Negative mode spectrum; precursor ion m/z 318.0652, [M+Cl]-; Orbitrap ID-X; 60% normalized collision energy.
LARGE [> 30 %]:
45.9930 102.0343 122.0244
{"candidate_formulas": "C15H13N3O3 (+0.4 ppm), C7H15ClFN7O2 (-0.6 ppm), C7H14F5N3O3 (+0.9 ppm), C8H13N9OS (-2.0 ppm), C9H19Cl2N5O (-3.1 ppm); 14 CHNOPSFCl formulas within 5 ppm", "formula": "C15H13N3O3", "fragments": "122.0244 C6H4NO2-; 102.0343 C7H4N-; 45.9930 NO2-", "groups": "lactam; aniline nitrogen; nitro; benzene ring", "smiles": "CN1C(=O)c2ccccc2NC1c1ccc([N+](=O)[O-])cc1"}
